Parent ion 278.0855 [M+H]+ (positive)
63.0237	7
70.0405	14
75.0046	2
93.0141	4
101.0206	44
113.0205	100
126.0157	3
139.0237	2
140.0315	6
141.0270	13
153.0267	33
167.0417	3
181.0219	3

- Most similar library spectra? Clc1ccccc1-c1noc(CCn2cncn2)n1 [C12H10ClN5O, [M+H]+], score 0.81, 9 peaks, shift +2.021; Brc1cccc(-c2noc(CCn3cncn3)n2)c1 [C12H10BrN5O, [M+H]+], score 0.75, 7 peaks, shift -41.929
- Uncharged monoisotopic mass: 277.0775
- Formula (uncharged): C12H9F2N5O
- Peak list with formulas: 181.0219 C8H3F2N2O+; 167.0417 C8H5F2N2+; 153.0267 C7H3F2N2+; 113.0205 C6H3F2+; 70.0405 C2H4N3+
- Which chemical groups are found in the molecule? benzene ring, aryl fluoride
- Compound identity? 3-(3,4-difluorophenyl)-5-[2-(1H-1,2,4-triazol-1-yl)ethyl]-1,2,4-oxadiazole
- Top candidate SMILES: c1(CCn2cncn2)nc(-c2ccc(F)c(F)c2)no1
- MS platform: Bruker timsTOF Pro 2
- CE: 60 eV
- Collision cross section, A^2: 165.9
